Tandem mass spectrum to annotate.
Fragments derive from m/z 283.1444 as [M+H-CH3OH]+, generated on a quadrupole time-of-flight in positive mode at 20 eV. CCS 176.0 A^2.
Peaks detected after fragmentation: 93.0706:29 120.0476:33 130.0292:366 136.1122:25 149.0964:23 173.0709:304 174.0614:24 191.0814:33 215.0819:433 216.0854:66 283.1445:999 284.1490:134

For [M+H-CH3OH]+ the neutral molecule weighs 283.1444 + 31.0189 = 314.1633.
Filtering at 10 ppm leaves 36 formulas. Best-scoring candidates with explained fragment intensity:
C18H22N2O3 +0.9 ppm, 82%
C8H20F2N8O3 +2.2 ppm, 84%
C13H23ClN6O +3.7 ppm, 82%
C12H23N6O2P +4.2 ppm, 82%
Tied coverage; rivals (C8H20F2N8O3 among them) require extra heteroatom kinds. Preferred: C18H22N2O3, +0.9 ppm, RDBE 9.
Taking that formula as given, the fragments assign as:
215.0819 C12H11N2O2+, loss of C5H8
191.0814 C10H11N2O2+, loss of C7H8
173.0709 C10H9N2O+, loss of C7H10O
130.0292 C8H4NO+, loss of C9H15NO
Substructure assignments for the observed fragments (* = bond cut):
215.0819 *C1COCCN1C(=O)c1ccc(C#N)cc1
191.0814 *OCCN(*)C(=O)c1ccc(C#N)cc1
173.0709 *CCN(*)C(=O)c1ccc(C#N)cc1
130.0292 *C(=O)c1ccc(C#N)cc1
With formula C18H22N2O3, the structure that explains the spectrum is COC1CCCC1C1COCCN1C(=O)c1ccc(C#N)cc1.
